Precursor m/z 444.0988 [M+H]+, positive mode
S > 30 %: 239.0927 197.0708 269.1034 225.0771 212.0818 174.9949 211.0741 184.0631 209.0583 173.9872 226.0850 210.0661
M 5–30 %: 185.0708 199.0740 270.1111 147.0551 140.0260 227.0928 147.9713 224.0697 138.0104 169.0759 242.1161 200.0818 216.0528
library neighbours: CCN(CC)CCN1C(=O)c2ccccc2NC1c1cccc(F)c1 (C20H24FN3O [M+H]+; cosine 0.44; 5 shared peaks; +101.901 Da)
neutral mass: 443.0916
formula: C21H19Cl2N5O2
precursor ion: C21H20Cl2N5O2+
class: Indazoles
smiles: c1nn(CCO)cc1C=Cc1n[nH]c2ccc(OC(C)c3c(Cl)cncc3Cl)cc12
instrument: Orbitrap ID-X
collision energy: NCE 60%
